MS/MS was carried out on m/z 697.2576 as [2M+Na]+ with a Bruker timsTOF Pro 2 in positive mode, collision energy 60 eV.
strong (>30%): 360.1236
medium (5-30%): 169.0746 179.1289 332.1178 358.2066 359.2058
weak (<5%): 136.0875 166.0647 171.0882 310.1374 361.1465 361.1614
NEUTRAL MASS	337.1339
FORMULA	C18H16FN5O
FRAGMENTS	360.1236 C18H16FN5NaO+
SMILES	c1ccnc(C2CCCN2C(=O)c2cn(-c3ccc(F)cc3)nn2)c1
